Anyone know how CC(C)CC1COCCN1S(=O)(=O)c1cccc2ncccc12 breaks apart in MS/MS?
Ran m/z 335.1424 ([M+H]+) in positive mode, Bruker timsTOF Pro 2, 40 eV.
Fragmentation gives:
moz = [86.060, 129.058, 130.066, 142.124, 145.053, 146.061, 194.028, 335.143]
ab = [5, 100, 47, 15, 3, 11, 13, 7]
ann = ["C4H8NO+", "C9H7N+", "C9H8N+", "C8H16NO+", "", "", "C9H8NO2S+", "C17H23N2O3S+"]
Collision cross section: 179.1
